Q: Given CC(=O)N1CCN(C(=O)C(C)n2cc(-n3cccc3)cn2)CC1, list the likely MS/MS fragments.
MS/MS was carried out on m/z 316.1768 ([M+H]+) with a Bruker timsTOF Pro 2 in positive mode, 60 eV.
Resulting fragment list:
M (5 to 30%): [87.0915]
S (over 30%): [133.0764 106.0655 92.0497 160.0870 80.0494 107.0608 132.0682]
